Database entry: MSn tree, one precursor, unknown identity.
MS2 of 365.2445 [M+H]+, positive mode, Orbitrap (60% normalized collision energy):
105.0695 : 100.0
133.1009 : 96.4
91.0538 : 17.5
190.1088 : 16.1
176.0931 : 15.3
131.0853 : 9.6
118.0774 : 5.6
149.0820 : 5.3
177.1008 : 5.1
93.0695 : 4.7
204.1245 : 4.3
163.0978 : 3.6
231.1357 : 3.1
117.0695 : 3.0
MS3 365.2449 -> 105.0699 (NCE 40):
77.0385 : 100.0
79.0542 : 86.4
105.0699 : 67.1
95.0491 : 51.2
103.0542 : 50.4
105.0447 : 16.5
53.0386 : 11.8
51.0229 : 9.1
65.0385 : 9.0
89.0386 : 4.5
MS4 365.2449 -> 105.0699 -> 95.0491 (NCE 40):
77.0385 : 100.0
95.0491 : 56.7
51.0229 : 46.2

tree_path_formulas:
C21H29N6+ -(C13H20N6)-> C8H9+
formula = C21H28N6
smiles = c1cc(C(C)C)ccc1CN1CCN(c2cnn3c(CC)nnc3c2)CC1
